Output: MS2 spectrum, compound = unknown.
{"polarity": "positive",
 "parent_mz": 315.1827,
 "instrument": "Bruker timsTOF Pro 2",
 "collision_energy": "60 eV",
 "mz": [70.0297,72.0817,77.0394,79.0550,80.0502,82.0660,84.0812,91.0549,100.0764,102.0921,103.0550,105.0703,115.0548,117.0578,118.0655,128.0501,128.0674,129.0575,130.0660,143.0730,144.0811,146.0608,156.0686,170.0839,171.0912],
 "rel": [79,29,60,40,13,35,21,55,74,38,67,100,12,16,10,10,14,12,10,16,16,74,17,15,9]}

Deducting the [M+H]+ adduct from the precursor gives 315.1827 - 1.0073 = 314.1754 Da.
Mass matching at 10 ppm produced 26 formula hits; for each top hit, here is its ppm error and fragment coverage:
C14H23FN4O3 0.0 ppm, 69%
C17H22N4O2 +3.7 ppm, 88%
C10H19FN10O +8.6 ppm, 88%
Rather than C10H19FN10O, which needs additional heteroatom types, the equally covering C17H22N4O2 is selected (+3.7 ppm, RDBE 9).
Consistent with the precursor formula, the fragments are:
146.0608 C9H8NO+, loss of C8H15N3O
105.0703 C8H9+, loss of C9H14N4O2
103.0550 C8H7+, loss of C9H16N4O2
100.0764 C5H10NO+, loss of C12H13N3O; methylene-morpholinium
70.0297 C3H4NO+, loss of C14H19N3O
Answer: C17H22N4O2, CC1CN(C(=O)NCc2cccc(Cn3cccn3)c2)CCO1
